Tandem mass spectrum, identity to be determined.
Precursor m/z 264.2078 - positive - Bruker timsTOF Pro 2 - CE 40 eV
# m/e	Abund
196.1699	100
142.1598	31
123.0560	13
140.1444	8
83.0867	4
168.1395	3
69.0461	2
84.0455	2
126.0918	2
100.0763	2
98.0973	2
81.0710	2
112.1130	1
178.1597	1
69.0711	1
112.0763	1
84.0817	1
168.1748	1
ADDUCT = [M+H]+
NEUTRAL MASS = 263.1998
PRECURSOR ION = C15H26N3O+
FRAGMENTS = 196.1699 C12H22NO+, 142.1598 C9H20N+, 123.0560 C6H7N2O+
FORMULA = C15H25N3O
RDBE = 5
GROUPS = amide, pyrazole
SMILES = CCCC1CCCN(C(=O)CCn2cccn2)CC1
